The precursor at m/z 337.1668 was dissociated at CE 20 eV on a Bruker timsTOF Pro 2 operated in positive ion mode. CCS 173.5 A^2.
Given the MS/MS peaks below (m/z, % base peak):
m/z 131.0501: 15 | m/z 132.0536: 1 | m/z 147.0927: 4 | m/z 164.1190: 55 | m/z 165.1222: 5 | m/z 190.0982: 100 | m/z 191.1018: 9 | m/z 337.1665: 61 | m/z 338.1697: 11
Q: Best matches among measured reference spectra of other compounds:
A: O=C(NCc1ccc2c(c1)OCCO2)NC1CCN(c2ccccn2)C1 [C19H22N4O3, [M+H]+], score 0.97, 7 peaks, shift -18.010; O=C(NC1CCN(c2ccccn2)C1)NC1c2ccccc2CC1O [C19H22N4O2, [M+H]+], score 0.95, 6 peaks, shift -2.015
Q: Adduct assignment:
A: [M+H]+
Q: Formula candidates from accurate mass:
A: C13H25ClF4N2O (+1.1 ppm), C19H20N4O2 (+2.7 ppm), C14H20F4N4O (+6.5 ppm); 43 CHNOPSFCl formulas within 10 ppm
Q: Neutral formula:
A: C19H20N4O2
Q: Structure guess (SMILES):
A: O=C(NCc1cc2ccccc2o1)NC1CCN(c2ccccn2)C1
